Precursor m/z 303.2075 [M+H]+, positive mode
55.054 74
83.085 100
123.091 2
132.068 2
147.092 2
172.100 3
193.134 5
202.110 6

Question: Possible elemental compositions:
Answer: C11H26N8S (+0.4 ppm), C15H27FN2O3 (-1.1 ppm), C18H26N2O2 (+2.6 ppm), C17H31ClO2 (-3.4 ppm); 6 CHNOPSFCl formulas within 5 ppm
Question: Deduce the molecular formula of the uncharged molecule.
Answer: C18H26N2O2
Question: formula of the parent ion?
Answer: C18H27N2O2+
Question: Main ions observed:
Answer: 202.110 C12H14N2O+, 83.085 C6H11+, 55.054 C4H7+
Question: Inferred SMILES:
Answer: Cc1ccc(N2CCOCC2)c(NC(=O)C2CCCCC2)c1
Question: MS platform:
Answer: Orbitrap ID-X
Question: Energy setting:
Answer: NCE 60
